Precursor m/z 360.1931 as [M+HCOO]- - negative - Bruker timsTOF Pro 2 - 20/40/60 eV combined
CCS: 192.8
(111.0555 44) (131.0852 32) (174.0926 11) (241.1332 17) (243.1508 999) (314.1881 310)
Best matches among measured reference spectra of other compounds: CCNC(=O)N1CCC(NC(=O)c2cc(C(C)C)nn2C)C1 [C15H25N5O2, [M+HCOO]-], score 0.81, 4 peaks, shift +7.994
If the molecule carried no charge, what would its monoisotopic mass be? 315.1947
Formula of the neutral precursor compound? C18H25N3O2
Structure, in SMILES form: C1CCc2c(C(=O)NC3CCN(C(=O)NCC)C3)ccc(C)c21
State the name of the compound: N-ethyl-3-(7-methyl-2,3-dihydro-1H-indene-4-amido)pyrrolidine-1-carboxamide
